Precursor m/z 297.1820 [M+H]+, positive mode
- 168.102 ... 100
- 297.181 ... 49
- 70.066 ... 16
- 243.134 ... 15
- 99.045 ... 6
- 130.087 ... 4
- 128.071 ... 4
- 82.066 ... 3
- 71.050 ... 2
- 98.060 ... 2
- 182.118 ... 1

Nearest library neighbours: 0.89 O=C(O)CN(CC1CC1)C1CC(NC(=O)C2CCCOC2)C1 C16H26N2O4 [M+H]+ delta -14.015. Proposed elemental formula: C15H24N2O4. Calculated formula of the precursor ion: C15H25N2O4+. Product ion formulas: 243.134 C11H19N2O4+; 168.102 C9H14NO2+; 70.066 C4H8N+. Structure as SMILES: O=C(O)CN(CC1CC1)C1CC(NC(=O)C2CCOC2)C1. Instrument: Bruker timsTOF Pro 2. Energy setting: 20/40/60 eV combined. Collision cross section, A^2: 176.5.
